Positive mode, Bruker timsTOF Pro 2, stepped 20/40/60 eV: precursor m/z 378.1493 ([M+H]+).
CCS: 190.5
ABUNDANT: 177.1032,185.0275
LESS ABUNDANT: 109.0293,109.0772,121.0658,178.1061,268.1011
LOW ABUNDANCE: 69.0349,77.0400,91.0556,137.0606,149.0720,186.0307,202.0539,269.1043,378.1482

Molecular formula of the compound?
C18H23N3O4S
Present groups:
sulfonamide, benzene ring
So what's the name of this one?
N-[1-(5-cyclopropyl-1,2,4-oxadiazol-3-yl)cyclopentyl]-4-ethoxybenzene-1-sulfonamide
Annotated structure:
o1nc(C2(NS(=O)(=O)c3ccc(OCC)cc3)CCCC2)nc1C1CC1
